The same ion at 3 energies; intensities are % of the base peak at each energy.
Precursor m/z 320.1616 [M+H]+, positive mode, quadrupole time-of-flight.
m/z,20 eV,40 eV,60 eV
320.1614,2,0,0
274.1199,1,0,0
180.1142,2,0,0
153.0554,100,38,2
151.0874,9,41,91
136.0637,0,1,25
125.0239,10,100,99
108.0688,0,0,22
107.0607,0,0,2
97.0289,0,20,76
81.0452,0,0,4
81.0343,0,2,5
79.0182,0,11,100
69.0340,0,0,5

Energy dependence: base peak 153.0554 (C8H9O3+) at low CE -> 79.0182 (C5H3O+) at high CE.
- MS2 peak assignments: 153.0554 C8H9O3+, 151.0874 C8H11N2O+, 136.0637 C7H8N2O+, 125.0239 C6H5O3+, 108.0688 C6H8N2+, 97.0289 C5H5O2+, 79.0182 C5H3O+
- Which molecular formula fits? C16H21N3O4
- Structure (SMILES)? CCOC(=O)c1ccc(CNC(=O)c2cc(C(C)C)n(C)n2)o1
- Assigned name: ethyl 5-({[1-methyl-5-(propan-2-yl)-1H-pyrazol-3-yl]formamido}methyl)furan-2-carboxylate
